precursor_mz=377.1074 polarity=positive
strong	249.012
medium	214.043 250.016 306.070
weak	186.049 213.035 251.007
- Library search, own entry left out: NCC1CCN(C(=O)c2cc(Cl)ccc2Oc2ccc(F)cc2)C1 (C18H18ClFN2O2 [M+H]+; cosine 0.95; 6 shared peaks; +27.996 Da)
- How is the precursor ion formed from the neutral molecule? [M+H]+
- Anyone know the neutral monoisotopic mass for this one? 376.0990
- Formula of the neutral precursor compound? C19H18ClFN2O3
- Structure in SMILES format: C1(C)C(=O)NCCCN1C(=O)c1cc(Cl)ccc1Oc1ccc(F)cc1
- Which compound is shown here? 4-[5-chloro-2-(4-fluorophenoxy)benzoyl]-3-methyl-1,4-diazepan-2-one
- MS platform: Bruker timsTOF Pro 2
- Energy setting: 40 eV
- CCS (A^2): 187.1
